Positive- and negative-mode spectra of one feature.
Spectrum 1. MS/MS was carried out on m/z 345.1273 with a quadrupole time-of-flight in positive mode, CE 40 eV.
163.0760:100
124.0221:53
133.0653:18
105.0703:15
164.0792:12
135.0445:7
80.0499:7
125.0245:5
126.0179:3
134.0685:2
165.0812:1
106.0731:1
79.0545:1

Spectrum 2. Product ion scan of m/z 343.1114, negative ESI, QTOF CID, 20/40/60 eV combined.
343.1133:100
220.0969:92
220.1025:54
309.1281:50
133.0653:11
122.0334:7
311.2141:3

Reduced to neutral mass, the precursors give 344.1200 from 345.1273 as [M+H]+, 344.1187 from 343.1114 as [M-H]-.
1. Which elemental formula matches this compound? C18H20N2O3S
2. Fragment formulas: from the [M-H]- precursor, 220.0969 C12H14NO3-; 133.0653 C9H9O-
3. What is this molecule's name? N-[2-(1,3-dioxaindan-5-yl)propan-2-yl]-2-{[(pyridin-4-yl)methyl]sulfanyl}acetamide
4. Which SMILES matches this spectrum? CC(C)(NC(=O)CSCc1ccncc1)c1ccc2c(c1)OCO2
